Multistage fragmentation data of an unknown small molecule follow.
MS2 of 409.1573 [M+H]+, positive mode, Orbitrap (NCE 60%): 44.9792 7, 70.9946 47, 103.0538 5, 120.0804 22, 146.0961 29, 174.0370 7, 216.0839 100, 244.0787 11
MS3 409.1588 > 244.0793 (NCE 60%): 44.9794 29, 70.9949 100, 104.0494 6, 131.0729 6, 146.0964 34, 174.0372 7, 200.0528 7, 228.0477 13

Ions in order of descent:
C23H25N2O3S+ -(C9H11NO2)-> C14H14NOS+
formula	C23H24N2O3S
smiles	c1ccccc1CC(NC(=O)Cc1csc(-c2ccc(C(C)C)cc2)n1)C(=O)O
